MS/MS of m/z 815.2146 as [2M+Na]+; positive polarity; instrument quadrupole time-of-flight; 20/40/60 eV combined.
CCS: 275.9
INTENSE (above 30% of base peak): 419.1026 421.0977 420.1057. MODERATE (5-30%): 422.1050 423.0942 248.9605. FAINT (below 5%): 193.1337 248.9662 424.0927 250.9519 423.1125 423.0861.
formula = C18H22Cl2N4O2
precursor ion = C36H44Cl4N8NaO4+
groups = amide; secondary amine; pyridine; imidazole; aryl chloride
smiles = O=C(Cc1cn2cc(Cl)cc(Cl)c2n1)N1CCNCCC12CCOCC2
